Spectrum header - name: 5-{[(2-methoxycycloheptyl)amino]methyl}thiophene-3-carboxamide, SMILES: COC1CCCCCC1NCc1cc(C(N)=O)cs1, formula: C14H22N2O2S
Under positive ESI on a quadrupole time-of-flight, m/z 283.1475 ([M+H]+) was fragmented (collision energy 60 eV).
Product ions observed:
140.0169 190 C6H6NOS+
122.9900 47 C6H3OS+
113.0058 999 C5H5OS+
112.0215 60 C5H6NS+
97.0107 194 C5H5S+
94.9952 195 C5H3S+
85.0106 478 C4H5S+
79.0413 22 C5H5N+
78.0336 33
68.9794 79
67.0542 22 C5H7+
